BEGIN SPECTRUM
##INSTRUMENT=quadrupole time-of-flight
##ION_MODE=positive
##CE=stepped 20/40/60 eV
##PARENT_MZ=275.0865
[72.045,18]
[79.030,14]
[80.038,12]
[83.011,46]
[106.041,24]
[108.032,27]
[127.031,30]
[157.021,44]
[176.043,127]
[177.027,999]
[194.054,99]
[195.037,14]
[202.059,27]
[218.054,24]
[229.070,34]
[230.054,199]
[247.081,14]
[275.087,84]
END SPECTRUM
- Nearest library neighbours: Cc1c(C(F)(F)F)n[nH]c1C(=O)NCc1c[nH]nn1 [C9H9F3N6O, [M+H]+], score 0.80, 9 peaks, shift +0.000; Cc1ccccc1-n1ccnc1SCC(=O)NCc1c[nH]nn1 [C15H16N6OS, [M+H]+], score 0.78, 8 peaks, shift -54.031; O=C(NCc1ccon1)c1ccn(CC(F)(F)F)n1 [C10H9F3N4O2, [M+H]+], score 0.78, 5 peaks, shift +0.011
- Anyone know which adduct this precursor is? [M+H]+
- Neutral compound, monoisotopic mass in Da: 274.0790
- Molecular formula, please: C9H9F3N6O
- Detected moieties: amide, pyrazole, trifluoromethyl
- What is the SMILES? O=C(NCc1c[nH]nn1)c1ccn(CC(F)(F)F)n1
